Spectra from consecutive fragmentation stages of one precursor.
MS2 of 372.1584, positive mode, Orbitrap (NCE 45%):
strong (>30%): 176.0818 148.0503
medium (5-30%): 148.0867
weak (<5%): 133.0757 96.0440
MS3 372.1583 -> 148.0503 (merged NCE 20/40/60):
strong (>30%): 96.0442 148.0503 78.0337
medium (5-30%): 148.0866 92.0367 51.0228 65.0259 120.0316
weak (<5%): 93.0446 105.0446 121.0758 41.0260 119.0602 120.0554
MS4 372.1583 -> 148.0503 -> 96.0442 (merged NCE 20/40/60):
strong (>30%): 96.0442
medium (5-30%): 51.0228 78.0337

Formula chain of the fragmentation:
C19H23ClN5O+ -(C12H17ClN2)-> C7H6N3O+ -(C2N2)-> C5H6NO+
{"adduct": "[M+H]+", "formula": "C19H22ClN5O", "class": "Organoheterocyclic compounds > Diazinanes > Piperazines", "smiles": "O=c1n(CCCN2CCN(c3cccc(Cl)c3)CC2)nc2ccccn12", "name": "trazodone"}
